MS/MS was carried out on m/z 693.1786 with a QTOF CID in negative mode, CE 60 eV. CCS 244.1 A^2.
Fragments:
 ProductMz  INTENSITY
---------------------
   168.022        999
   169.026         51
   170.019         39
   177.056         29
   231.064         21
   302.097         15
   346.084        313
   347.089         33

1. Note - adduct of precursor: [2M-H]-
2. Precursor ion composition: C36H35Cl2N2O8-
3. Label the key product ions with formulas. 346.084 C18H17ClNO4-, 168.022 C8H7ClNO-
4. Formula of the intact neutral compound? C18H18ClNO4
5. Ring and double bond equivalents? 10
6. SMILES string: COc1cccc(C(CC(=O)O)NC(=O)c2ccc(Cl)cc2C)c1
